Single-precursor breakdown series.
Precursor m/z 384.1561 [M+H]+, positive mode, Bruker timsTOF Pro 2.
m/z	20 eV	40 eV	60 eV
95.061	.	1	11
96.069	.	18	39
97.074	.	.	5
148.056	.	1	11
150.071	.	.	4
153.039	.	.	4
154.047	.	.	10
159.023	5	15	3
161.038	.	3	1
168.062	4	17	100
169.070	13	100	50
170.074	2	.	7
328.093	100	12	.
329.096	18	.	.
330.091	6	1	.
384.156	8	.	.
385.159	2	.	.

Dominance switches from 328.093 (C14H16F2N3O2S+) to 168.062 (C9H8F2N+) across the collision energy range.
FORMULA	C18H23F2N3O2S
SMILES	Cc1nn(C(C)(C)C)c(C)c1S(=O)(=O)N1CCCc2ccc(F)c(F)c21
